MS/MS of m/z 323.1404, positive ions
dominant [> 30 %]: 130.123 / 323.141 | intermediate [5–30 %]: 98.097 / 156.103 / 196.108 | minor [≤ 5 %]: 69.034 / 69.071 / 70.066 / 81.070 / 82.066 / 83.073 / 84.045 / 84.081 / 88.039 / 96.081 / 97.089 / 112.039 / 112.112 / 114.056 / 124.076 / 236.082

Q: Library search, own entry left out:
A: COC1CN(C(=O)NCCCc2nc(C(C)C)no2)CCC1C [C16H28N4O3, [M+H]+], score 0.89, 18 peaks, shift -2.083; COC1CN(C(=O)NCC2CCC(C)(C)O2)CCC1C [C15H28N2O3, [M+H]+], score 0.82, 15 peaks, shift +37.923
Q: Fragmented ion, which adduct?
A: [M+Na]+
Q: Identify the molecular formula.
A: C14H24N2O3S
Q: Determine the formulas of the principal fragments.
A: 156.103 C8H14NO2+; 130.123 C7H16NO+; 98.097 C6H12N+
Q: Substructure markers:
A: 84.081 = tetrahydropyridinium (piperidine type)
Q: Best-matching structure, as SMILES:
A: CC(C)COC1CCN(C(=O)CN2CSCC2=O)CC1
Q: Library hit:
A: 3-{2-[4-(2-methylpropoxy)piperidin-1-yl]-2-oxoethyl}-1,3-thiazolidin-4-one
Q: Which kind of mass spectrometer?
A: Bruker timsTOF Pro 2
Q: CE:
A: stepped 20/40/60 eV
Q: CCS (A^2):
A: 180.4
